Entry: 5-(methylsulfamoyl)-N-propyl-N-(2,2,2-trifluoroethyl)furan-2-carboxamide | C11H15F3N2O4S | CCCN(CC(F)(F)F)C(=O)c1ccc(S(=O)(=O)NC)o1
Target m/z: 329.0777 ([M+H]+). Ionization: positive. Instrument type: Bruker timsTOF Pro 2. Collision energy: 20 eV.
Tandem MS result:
329.078 / 1.000, 298.036 / 0.165, 289.028 / 0.047, 287.031 / 0.763, 267.024 / 0.047, 255.988 / 0.310, 208.023 / 0.025, 188.002 / 0.114, 180.027 / 0.039
CCS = 168.6
